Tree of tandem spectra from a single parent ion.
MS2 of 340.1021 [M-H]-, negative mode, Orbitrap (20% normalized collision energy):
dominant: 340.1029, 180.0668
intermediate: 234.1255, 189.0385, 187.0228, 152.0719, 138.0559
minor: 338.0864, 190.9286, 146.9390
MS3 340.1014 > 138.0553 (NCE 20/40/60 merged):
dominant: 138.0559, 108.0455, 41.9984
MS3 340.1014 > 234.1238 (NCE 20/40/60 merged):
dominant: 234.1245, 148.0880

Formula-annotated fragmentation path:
C19H18NO3S- -(C12H10OS)-> C7H8NO2-
Anyone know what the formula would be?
C19H19NO3S
Tentative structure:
c1cc(-c2ccc(C(O)CNC(=O)c3cc(C)oc3C)cc2)cs1
